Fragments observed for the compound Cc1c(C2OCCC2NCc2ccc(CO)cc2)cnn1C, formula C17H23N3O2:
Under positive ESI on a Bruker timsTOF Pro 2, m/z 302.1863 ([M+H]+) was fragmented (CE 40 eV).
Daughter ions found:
79.0540  4 <C6H7+>, 91.0553  100 <C7H7+>, 93.0696  39 <C7H9+>, 121.0133  4, 151.1098  37
